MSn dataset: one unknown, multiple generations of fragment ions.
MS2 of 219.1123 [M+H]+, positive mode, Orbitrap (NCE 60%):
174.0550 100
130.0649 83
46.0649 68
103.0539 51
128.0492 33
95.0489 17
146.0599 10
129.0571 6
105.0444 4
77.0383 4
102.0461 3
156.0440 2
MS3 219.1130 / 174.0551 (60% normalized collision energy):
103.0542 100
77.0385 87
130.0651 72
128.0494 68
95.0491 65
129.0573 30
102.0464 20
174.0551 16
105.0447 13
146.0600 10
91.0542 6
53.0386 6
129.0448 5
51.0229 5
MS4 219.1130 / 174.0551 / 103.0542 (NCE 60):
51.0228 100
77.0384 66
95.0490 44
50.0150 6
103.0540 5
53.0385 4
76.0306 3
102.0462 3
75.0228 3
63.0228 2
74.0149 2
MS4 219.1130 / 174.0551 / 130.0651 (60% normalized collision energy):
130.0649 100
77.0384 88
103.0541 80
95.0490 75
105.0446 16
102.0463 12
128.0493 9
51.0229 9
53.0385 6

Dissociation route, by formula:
C12H15N2O2+, minus C2H7N gives C10H8NO2+, minus CO2 gives C9H8N+
1. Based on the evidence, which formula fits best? C12H14N2O2
2. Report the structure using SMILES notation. CN(C)Cc1c[nH]c2ccc(C(=O)O)cc12
